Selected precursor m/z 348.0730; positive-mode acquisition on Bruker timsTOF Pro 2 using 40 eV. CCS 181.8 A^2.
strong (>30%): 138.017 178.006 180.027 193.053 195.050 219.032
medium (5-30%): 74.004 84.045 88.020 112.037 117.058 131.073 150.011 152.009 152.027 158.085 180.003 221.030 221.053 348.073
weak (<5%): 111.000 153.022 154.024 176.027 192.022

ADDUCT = [M+H]+
FORMULA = C14H13ClF3N3O2
SMILES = Cc1nn(-c2ccc(Cl)cc2)cc1C(=O)NC(CO)C(F)(F)F
NAME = 1-(4-chlorophenyl)-3-methyl-N-[(2R)-1,1,1-trifluoro-3-hydroxypropan-2-yl]-1H-pyrazole-4-carboxamide
